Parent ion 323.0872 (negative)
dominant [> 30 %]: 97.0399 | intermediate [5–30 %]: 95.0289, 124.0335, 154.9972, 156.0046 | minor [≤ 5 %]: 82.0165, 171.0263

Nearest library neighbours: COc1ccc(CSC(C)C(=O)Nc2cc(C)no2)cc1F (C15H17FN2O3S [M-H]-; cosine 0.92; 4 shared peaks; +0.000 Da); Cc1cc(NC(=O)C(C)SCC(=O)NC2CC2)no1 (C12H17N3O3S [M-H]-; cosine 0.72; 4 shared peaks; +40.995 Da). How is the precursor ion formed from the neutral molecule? [M-H]-. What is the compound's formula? C15H17FN2O3S. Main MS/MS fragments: 156.0046 C7H5FOS-, 154.9972 C7H4FOS-, 124.0335 C7H5FO-, 97.0399 C4H5N2O-. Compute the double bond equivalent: 8. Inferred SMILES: COc1ccc(F)cc1CSC(C)C(=O)Nc1cc(C)no1. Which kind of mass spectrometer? Bruker timsTOF Pro 2. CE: 60 eV. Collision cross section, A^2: 172.7.
